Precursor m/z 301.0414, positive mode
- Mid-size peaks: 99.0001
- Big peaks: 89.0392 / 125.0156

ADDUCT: [M+H]+
CANDIDATE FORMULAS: C7H10F2N4O5S (+0.4 ppm), C12H13ClN2O3S (+1.9 ppm), C8H12ClF2N4O2P (-4.4 ppm), C12H13ClF4S (-7.1 ppm), C13H14ClO4P (+7.7 ppm); 69 CHNOPSFCl formulas within 10 ppm
FORMULA: C12H13ClN2O3S
FRAGMENTS: 125.0156 C7H6Cl+; 89.0392 C7H5+
DIAGNOSTIC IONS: 125.0156 = chlorobenzyl
GROUPS: methoxy; benzene ring; aryl chloride
SMILES: COCc1noc(CS(=O)Cc2ccccc2Cl)n1
INSTRUMENT: Bruker timsTOF Pro 2
COLLISION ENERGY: 60 eV
CCS: 155.5
